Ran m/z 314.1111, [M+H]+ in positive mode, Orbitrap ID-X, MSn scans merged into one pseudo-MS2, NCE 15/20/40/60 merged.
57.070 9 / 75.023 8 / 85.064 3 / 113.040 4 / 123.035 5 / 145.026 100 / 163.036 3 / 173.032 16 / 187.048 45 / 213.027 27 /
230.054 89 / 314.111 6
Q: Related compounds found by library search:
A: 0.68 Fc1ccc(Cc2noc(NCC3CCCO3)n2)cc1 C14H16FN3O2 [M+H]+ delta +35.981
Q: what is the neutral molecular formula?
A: C14H14F3N3O2
Q: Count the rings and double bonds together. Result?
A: 8
Q: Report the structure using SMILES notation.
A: CCCCC(=O)Nc1nnc(-c2ccc(C(F)(F)F)cc2)o1
